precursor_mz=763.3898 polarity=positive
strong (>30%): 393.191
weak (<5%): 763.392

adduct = [2M+Na]+
neutral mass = 370.2005
formula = C20H26N4O3
fragments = 393.191 C20H26N4NaO3+
instrument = Bruker timsTOF Pro 2
collision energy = stepped 20/40/60 eV
ccs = 274.3
